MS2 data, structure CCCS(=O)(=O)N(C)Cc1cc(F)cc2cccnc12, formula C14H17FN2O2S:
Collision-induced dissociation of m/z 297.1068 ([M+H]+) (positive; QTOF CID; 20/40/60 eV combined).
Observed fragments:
s (over 30%)	160.0565 [C10H7FN+]
m (5 to 30%)	297.1072 [C14H18FN2O2S+] / 133.0455 / 140.0501 / 134.0415
w (up to 5%)	159.0486
Collision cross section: 160.9
